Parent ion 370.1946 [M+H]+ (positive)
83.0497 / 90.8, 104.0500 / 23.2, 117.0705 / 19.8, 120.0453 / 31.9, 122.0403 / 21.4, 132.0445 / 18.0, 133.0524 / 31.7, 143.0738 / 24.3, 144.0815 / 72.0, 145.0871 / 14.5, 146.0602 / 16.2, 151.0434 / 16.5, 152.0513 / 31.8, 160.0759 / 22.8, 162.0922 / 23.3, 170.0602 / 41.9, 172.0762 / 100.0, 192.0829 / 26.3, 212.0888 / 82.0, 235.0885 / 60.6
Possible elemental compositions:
C18H25F2N3O3 (+2.5 ppm), C10H24FN9O5 (-3.0 ppm), C12H26F2N7O2P (+5.3 ppm), C23H25F2NO (-8.4 ppm), C16H24F5N3O (+9.1 ppm); 50 CHNOPSFCl formulas within 10 ppm
Formula:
C18H25F2N3O3
Can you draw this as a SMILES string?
CN(CC1CCOC1)C(=O)NC1CCN(c2ccccc2OC(F)F)C1
Instrument:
Bruker timsTOF Pro 2
CE:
60 eV
CCS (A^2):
180.8
